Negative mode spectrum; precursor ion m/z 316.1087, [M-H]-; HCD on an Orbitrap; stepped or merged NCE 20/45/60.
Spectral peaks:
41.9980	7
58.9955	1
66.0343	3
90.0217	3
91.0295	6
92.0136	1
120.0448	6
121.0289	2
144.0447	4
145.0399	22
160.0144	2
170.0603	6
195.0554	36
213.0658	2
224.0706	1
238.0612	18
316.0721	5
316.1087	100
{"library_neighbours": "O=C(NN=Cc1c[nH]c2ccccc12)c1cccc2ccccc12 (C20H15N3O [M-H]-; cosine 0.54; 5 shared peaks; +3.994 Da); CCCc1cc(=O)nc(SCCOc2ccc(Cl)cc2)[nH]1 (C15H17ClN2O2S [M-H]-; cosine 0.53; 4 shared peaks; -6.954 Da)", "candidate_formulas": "C9H13F2N9O2 (-0.2 ppm), C19H15N3O2 (-1.4 ppm), C14H15F4N3O (+2.7 ppm), C10H23NO8S (+4.9 ppm), C12H20FN5S2 (+4.9 ppm); 27 CHNOPSFCl formulas within 5 ppm", "formula": "C19H15N3O2", "fragments": "238.0612 C13H8N3O2-; 195.0554 C12H7N2O-; 41.9980 CNO-", "rdbe": "14", "smiles": "O=C(Nc1cccc(NC(=O)c2ccccc2)n1)c1ccccc1"}
